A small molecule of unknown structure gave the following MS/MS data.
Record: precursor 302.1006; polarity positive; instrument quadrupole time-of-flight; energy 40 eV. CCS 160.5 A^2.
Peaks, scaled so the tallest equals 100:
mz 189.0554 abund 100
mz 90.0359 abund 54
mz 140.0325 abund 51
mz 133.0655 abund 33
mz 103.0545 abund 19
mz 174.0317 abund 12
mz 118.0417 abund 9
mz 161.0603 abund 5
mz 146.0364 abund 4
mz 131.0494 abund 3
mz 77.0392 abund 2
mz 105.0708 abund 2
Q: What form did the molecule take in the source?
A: [M+H]+
Q: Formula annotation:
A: C14H14F3NO3
Q: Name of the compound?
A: 7-methoxy-N,3-dimethyl-N-(2,2,2-trifluoroethyl)-1-benzofuran-2-carboxamide
Q: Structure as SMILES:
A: c1cc(OC)c2oc(C(=O)N(C)CC(F)(F)F)c(C)c2c1
